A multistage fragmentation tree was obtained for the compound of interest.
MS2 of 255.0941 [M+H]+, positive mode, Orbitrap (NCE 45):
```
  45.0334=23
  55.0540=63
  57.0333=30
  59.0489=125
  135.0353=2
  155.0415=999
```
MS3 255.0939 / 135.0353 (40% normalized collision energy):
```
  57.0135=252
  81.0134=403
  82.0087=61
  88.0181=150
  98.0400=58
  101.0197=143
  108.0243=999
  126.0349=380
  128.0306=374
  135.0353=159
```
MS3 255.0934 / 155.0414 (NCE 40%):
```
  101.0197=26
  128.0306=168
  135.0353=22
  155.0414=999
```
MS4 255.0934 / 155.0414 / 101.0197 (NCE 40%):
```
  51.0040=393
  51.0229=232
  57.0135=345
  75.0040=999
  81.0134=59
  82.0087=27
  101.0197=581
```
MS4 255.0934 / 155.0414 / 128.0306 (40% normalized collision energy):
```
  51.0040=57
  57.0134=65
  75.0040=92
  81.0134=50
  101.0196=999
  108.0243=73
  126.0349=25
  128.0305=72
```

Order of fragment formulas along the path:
C12H13F2N2O2+, minus C5H9FO2 gives C7H4FN2+
C12H13F2N2O2+, minus C5H8O2 gives C7H5F2N2+, minus C2H2N2 gives C5H3F2+
C12H13F2N2O2+, minus C5H8O2 gives C7H5F2N2+, minus CHN gives C6H4F2N+
Determine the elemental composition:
C12H12F2N2O2
Please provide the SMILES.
CC(C)C(C(=O)O)n1cnc2cc(F)c(F)cc21
